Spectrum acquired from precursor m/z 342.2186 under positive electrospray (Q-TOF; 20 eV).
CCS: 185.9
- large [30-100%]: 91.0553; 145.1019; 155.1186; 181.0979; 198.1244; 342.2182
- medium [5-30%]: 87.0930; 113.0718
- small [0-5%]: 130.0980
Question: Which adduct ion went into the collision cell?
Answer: [M+H]+
Question: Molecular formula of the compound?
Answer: C20H27N3O2
Question: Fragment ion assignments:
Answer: 198.1244 C9H16N3O2+; 181.0979 C9H13N2O2+; 155.1186 C8H15N2O+; 145.1019 C11H13+; 91.0553 C7H7+
Question: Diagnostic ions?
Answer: 91.0553 = benzyl/tropylium
Question: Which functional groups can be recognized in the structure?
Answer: amide; urea; benzene ring; piperazine
Question: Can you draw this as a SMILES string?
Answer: O=C(NC(Cc1ccccc1)C1CC1)N1CCN(C(=O)C2CC2)CC1
